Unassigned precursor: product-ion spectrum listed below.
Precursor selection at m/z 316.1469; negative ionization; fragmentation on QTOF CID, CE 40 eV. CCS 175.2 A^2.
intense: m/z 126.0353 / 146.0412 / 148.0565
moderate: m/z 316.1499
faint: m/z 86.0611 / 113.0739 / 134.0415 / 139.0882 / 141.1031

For [M-H]- the neutral molecule weighs 316.1469 + 1.0073 = 317.1542.
Mass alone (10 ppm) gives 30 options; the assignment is C17H20FN3O2, error +0.7 ppm, RDBE 9.
Given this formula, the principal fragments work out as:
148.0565 C9H7FN-, loss of C8H12N2O2
146.0412 C9H5FN-, loss of C8H14N2O2
139.0882 C7H11N2O-, loss of C10H8FNO
126.0353 C9H4N-, loss of C8H15FN2O2
86.0611 C4H8NO-, loss of C13H11FN2O
Match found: C17H20FN3O2 / CCC(=O)N1CCC(NC(=O)Cc2c[nH]c3ccc(F)cc23)C1
